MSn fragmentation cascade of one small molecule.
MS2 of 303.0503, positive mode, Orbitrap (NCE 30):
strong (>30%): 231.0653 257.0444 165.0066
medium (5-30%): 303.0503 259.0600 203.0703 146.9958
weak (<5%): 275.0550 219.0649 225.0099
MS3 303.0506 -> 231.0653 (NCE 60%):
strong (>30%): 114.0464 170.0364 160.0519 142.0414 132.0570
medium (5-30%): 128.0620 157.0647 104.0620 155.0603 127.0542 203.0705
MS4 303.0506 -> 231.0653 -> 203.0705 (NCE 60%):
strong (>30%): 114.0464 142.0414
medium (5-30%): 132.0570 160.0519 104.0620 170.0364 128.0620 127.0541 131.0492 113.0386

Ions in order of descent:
C15H11O7+ -(C2O3)-> C13H11O4+ -(CO)-> C12H11O3+
PRECURSOR_TYPE:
[M+H-H2O]+
Formula:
C15H12O8
What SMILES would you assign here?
COc1cc(O)c(C(=O)O)c(-c2c(C)cc(C(=O)O)oc2=O)c1
Substance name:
alternarian acid
